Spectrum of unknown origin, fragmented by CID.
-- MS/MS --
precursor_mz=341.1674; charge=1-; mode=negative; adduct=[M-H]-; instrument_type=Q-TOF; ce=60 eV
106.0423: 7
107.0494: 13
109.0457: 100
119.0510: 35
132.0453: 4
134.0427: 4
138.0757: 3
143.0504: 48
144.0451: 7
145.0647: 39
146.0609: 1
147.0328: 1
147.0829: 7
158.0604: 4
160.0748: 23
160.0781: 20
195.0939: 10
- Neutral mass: 342.1744
- Main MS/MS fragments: 145.0647 C10H9O-; 143.0504 C10H7O-; 109.0457 C7H6F-
- Which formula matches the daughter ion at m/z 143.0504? C10H7O-
- Proposed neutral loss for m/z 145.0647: C10H13FN2O
- Anyone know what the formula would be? C20H23FN2O2
- Structural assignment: Cc1cc(CNC(=O)CNC2CCCc3c(O)cccc32)ccc1F
